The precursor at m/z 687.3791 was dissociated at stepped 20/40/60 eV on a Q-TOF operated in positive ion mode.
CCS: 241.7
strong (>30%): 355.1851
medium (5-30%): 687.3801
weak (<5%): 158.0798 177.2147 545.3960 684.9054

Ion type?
[2M+Na]+
Which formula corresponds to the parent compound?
C16H24N6O2
Unsaturation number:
8
